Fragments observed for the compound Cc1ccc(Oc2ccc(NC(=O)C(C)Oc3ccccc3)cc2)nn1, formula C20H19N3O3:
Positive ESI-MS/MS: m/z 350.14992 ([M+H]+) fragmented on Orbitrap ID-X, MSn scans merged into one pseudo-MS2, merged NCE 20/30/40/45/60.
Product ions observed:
202.09739 999 C11H12N3O+
256.10804 845 C14H14N3O2+
228.11323 512 C13H14N3O+
118.06502 511 C8H8N+
92.04935 445 C6H6N+
350.15009 425 C20H20N3O3+
119.07282 424 C8H9N+
77.03845 393 C6H5+
91.05410 379 C7H7+
51.02287 364
65.03846 344 C5H5+
146.05987 300 C9H8NO+
121.06460 298 C8H9O+
95.04901 278 C6H7O+
128.04938 259 C9H6N+
147.06765 255 C9H9NO+
93.06972 165 C7H9+
201.08951 139 C11H11N3O+
96.04421 131
75.02279 126 C6H3+
